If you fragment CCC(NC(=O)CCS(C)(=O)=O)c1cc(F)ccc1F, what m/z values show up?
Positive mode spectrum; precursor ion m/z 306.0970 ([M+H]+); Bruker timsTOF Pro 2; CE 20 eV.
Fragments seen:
73.029	3
117.001	3	C4H5O2S+
127.036	100	C7H5F2+
135.011	83	C4H7O3S+
152.038	61	C4H10NO3S+
155.067	67	C9H9F2+
306.097	3	C13H18F2NO3S+
